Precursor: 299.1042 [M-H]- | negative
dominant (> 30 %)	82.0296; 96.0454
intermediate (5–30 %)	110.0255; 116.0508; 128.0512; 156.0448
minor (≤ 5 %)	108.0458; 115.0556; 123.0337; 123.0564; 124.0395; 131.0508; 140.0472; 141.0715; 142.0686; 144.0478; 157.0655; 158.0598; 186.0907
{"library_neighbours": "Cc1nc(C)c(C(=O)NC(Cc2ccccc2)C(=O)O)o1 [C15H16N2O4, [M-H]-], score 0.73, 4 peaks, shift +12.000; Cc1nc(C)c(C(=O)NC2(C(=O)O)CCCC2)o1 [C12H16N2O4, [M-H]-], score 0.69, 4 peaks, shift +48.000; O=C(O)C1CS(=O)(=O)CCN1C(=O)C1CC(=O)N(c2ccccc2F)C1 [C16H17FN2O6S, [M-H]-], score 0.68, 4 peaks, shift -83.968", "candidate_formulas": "C16H16N2O4 (+1.6 ppm), C17H12N6 (-2.9 ppm), C19H15F3 (-3.7 ppm), C16H19ClF2O (+7.4 ppm); 43 CHNOPSFCl formulas within 10 ppm", "formula": "C16H16N2O4", "smiles": "Cc1nc(C)c(C(=O)N2Cc3ccccc3CC2C(=O)O)o1", "instrument": "Bruker timsTOF Pro 2", "collision_energy": "60 eV", "ccs": "238.6"}
